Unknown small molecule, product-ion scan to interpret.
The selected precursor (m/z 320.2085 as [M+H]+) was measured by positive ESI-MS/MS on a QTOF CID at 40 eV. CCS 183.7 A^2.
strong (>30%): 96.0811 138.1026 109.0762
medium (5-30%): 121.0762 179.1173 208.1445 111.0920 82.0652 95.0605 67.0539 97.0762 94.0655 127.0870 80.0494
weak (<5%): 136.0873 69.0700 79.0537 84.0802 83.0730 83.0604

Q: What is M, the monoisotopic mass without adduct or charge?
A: 319.2008
Q: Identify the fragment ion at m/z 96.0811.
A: C6H10N+
Q: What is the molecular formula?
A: C16H25N5O2
Q: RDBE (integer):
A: 7
Q: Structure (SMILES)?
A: CC(C)c1nc(CNC2(c3noc(C(C)C)n3)CCCC2)no1
Q: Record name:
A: 1-[5-(propan-2-yl)-1,2,4-oxadiazol-3-yl]-N-{[5-(propan-2-yl)-1,2,4-oxadiazol-3-yl]methyl}cyclopentan-1-amine
